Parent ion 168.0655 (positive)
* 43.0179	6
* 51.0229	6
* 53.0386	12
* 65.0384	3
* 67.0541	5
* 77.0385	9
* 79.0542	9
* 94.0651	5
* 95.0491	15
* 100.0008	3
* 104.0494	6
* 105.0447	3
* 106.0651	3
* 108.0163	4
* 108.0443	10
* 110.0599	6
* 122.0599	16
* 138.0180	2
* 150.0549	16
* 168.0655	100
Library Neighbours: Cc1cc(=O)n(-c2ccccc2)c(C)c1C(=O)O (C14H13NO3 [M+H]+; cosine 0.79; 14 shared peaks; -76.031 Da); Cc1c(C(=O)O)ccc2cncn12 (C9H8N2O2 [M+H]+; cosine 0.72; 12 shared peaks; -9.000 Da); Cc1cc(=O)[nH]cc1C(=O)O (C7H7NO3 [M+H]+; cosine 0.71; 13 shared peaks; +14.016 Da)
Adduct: [M+H]+
Neutral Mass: 167.0582
Formula: C8H9NO3
Fragments: 150.0549 C8H8NO2+; 122.0599 C7H8NO+; 110.0599 C6H8NO+; 108.0443 C6H6NO+; 104.0494 C7H6N+
Smiles: c1c(C)c(C(=O)O)c(C)[nH]c1=O
Instrument: Orbitrap ID-X, MSn scans merged into one pseudo-MS2
Collision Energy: NCE 20/40/45/60 merged
